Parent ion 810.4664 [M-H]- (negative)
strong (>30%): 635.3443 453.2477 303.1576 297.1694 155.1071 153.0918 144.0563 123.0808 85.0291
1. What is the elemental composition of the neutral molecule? C43H65N5O10
2. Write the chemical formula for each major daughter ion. 635.3443 C35H47N4O7-; 453.2477 C24H37O8-; 85.0291 C4H5O2-
3. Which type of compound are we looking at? Organooxygen compounds / Carbohydrates and carbohydrate conjugates
4. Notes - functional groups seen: lactone; ketone; alcohol; methoxy; tertiary amine; carbamate; pyridine
5. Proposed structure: CCC1OC(=O)C(C)C(=O)C(C)C(OC2OC(C)CC(N(C)C)C2O)C(C)(OC)CC(C)C(=O)C(C)C2N(CCCCn3cnc(-c4cccnc4)c3)C(=O)OC12C
6. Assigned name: Telithromycin
7. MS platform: Orbitrap ID-X
8. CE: NCE 30%
